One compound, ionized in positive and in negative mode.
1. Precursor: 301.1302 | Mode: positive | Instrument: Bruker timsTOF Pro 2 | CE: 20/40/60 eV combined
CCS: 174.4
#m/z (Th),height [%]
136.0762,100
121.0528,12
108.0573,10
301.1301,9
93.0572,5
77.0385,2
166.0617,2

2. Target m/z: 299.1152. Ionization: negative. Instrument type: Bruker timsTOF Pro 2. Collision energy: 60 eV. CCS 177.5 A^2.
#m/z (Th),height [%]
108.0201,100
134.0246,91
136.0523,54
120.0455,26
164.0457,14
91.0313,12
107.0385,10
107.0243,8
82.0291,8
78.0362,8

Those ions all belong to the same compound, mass 300.1229 from 301.1302 as [M+H]+, 300.1225 from 299.1152 as [M-H]-.
{"formula": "C15H16N4O3", "fragments": "from the [M+H]+ precursor, 136.0762 C8H10NO+; 121.0528 C5H5N4+; 108.0573 C5H6N3+; 93.0572 C6H7N+", "smiles": "N1(c2ccc(OC)cc2)CC(C(=O)Nc2cn[nH]c2)CC1=O"}
